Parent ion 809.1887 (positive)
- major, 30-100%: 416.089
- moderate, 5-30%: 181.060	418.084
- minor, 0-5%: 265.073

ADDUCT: [2M+Na]+
FORMULA: C20H16ClN5O2
PRECURSOR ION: C40H32Cl2N10NaO4+
NAME: 3-(2-chlorophenyl)-5-methyl-N-[(4-phenyl-4H-1,2,4-triazol-3-yl)methyl]-1,2-oxazole-4-carboxamide
SMILES: Cc1onc(-c2ccccc2Cl)c1C(=O)NCc1nncn1-c1ccccc1
INSTRUMENT: Bruker timsTOF Pro 2
COLLISION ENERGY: 60 eV
CCS: 275.4
